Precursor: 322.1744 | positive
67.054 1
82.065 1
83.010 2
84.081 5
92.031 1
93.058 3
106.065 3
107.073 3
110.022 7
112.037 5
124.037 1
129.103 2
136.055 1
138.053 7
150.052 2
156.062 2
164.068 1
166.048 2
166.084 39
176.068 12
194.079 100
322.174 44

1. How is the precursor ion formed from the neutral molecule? [M+H]+
2. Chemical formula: C14H22F3N3O2
3. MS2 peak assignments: 194.079 C8H11F3NO+; 176.068 C8H9F3N+; 166.084 C7H11F3N+; 138.053 C5H7F3N+; 112.037 C3H5F3N+; 110.022 C3H3F3N+; 107.073 C7H9N+; 84.081 C5H10N+
4. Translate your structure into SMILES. O=C(NC1CCCCNC1=O)C1CCN(CC(F)(F)F)CC1
5. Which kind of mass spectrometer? Bruker timsTOF Pro 2
6. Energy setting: stepped 20/40/60 eV
7. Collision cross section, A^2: 170.9
